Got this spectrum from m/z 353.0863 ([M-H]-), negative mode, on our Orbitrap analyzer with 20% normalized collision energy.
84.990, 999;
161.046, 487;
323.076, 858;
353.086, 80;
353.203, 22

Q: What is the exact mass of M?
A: 354.0940
Q: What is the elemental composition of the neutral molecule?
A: C15H13F3N4O3
Q: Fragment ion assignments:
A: 323.076 C14H10F3N4O2-, 161.046 C7H5N4O-, 84.990 CF3O-
Q: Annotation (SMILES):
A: c1ccc(OC(F)(F)F)c(C(CO)Nc2ncnc3onc(C)c23)c1
